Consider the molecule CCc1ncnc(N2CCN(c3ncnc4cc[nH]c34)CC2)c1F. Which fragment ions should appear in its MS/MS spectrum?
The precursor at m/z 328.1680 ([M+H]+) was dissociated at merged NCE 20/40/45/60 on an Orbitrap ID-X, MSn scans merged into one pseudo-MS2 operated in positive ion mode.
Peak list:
peak_list <- data.frame(mz = c(51.0229, 80.0494, 93.0446, 134.0712, 141.0822, 153.0695, 161.0821, 168.0932, 179.0853, 187.0978, 194.1088, 328.1678),
  rel = c(14, 14, 20, 40, 22, 37, 100, 57, 33, 37, 38, 24))
